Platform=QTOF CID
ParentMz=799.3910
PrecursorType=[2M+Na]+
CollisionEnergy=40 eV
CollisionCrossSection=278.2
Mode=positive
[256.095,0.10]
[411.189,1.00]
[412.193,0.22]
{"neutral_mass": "388.1998", "formula": "C21H28N2O5", "name": "3-{1-[1-(2,3-dimethylphenyl)-5-oxopyrrolidin-3-yl]-N-(oxan-4-yl)formamido}propanoic acid", "smiles": "Cc1cccc(N2CC(C(=O)N(CCC(=O)O)C3CCOCC3)CC2=O)c1C"}
